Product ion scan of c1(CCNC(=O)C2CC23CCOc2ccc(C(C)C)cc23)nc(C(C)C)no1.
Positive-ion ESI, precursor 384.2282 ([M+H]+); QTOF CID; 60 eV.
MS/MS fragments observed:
**m (5 to 30%)** 131.0503
**s (over 30%)** 187.0768; 141.0707; 169.0663; 144.0579; 159.0814; 115.0554; 131.0866
Collision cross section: 186.5
